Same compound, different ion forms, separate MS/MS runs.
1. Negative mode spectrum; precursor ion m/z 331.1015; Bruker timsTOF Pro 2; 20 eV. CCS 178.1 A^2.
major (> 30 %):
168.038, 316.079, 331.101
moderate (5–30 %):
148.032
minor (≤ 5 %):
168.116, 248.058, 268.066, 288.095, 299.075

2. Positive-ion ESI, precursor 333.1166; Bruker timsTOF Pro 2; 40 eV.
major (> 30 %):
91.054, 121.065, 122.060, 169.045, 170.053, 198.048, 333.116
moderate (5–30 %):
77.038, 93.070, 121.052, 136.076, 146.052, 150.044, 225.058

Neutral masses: 332.1088 from 331.1015 as [M-H]-, 332.1093 from 333.1166 as [M+H]+.
{"formula": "C16H14F2N4O2", "fragments": "from the [M-H]- precursor, 316.079 C15H10F2N4O2-, 299.075 C15H9F2N4O-, 168.038 C7H4F2N3-, 148.032 C7H3FN3-", "smiles": "COc1ccccc1CNC(=O)c1ccc2nnc(C(F)F)n2c1"}
